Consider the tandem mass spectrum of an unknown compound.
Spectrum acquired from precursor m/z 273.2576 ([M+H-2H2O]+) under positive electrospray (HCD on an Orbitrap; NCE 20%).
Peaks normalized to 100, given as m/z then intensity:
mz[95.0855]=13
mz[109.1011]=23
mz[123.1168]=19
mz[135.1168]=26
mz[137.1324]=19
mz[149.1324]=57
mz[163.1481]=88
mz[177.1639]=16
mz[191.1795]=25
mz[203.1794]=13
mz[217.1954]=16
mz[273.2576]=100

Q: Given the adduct [M+H-2H2O]+, what is the neutral mass? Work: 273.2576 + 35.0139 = 308.2715 Da.
5 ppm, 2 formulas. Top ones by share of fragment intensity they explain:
C20H36O2 -0.3 ppm, 100%
With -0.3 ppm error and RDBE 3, C20H36O2 fits the fragments better than the alternatives.
How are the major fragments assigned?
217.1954 C16H25+, loss of C4H8
191.1795 C14H23+, loss of C6H10
177.1639 C13H21+, loss of C7H12
163.1481 C12H19+, loss of C8H14
149.1324 C11H17+, loss of C9H16
137.1324 C10H17+, loss of C10H16
135.1168 C10H15+, loss of C10H18
123.1168 C9H15+, loss of C11H18
109.1011 C8H13+, loss of C12H20
Assign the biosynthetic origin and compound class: Terpenoids > Diterpenoids > Labdane diterpenoids
Annotated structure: Sclareol (C20H36O2), C=CC(C)(O)CCC1C(C)(O)CCC2C(C)(C)CCCC21C
